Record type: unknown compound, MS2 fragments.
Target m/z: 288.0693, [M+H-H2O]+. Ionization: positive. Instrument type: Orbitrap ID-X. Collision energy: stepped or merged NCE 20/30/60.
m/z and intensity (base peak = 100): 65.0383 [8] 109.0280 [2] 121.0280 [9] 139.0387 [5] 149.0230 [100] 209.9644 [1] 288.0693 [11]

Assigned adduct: [M+H-H2O]+. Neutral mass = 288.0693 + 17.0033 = 305.0726 Da.
26 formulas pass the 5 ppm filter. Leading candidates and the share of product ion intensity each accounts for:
C15H15NO4S +1.3 ppm, 99%
C10H18F3NO2S2 -1.7 ppm, 90%
C12H16FNO5S -2.4 ppm, 99%
C12H13F2NO6 +4.9 ppm, 99%
While C15H15NO4S and C12H13F2NO6 explain an equal share of the peaks, the assignment goes to C15H15NO4S (+1.3 ppm, RDBE 9).
How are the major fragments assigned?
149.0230 C8H5O3+, loss of C7H9NS
121.0280 C7H5O2+, loss of C8H9NOS
65.0383 C5H5+, loss of C10H9NO3S
Which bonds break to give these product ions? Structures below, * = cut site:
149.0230 *C(=O)c1ccc2c(c1)OCO2
121.0280 *c1ccc2c(c1)OCO2
Assigned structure CC(O)(CNC(=O)c1ccc2c(c1)OCO2)c1cccs1; molecular formula C15H15NO4S.
